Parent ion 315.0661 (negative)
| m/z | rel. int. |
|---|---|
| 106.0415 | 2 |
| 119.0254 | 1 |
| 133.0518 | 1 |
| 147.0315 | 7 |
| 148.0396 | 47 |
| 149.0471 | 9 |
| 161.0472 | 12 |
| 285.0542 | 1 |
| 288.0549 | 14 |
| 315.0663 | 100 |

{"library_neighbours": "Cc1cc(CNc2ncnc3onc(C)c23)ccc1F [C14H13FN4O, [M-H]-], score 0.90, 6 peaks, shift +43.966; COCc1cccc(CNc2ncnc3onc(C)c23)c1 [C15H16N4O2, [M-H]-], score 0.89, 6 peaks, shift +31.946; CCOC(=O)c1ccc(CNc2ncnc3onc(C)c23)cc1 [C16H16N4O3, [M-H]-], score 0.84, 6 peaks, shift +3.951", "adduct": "[M-H]-", "formula": "C15H13ClN4O2", "fragments": "288.0549 C14H11ClN3O2-, 161.0472 C7H5N4O-, 149.0471 C6H5N4O-, 147.0315 C6H3N4O-", "groups": "benzene ring, pyrimidine, aryl chloride", "smiles": "Cc1noc2ncnc(NCc3cc(Cl)cc4c3OCC4)c12", "instrument": "Bruker timsTOF Pro 2", "collision_energy": "stepped 20/40/60 eV", "ccs": "175.8"}
